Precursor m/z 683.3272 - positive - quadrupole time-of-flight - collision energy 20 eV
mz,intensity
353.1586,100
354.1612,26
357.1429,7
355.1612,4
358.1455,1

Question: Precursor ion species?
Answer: [2M+Na]+
Question: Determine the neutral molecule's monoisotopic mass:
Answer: 330.1692
Question: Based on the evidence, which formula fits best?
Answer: C17H22N4O3
Question: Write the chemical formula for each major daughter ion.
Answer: 353.1586 C17H22N4NaO3+
